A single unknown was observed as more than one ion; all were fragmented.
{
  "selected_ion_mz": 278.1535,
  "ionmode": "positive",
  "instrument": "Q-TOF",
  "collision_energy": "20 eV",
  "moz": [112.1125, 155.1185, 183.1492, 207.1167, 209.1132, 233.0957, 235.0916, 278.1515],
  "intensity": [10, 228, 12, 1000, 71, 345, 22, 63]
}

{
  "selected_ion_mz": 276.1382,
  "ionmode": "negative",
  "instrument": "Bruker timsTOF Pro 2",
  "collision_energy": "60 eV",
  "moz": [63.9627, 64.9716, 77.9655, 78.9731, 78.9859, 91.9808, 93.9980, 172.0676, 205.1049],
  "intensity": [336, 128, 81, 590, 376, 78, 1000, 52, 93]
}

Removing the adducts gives 277.1462 from 278.1535 as [M+H]+, 277.1455 from 276.1382 as [M-H]-.
formula	C11H23N3O3S
fragments	from the [M+H]+ precursor, 233.0957 C9H17N2O3S+, 207.1167 C8H19N2O2S+, 155.1185 C8H15N2O+
name	N-ethyl-2-(2-methanesulfonamidoethyl)piperidine-1-carboxamide
smiles	CCNC(=O)N1CCCCC1CCNS(C)(=O)=O
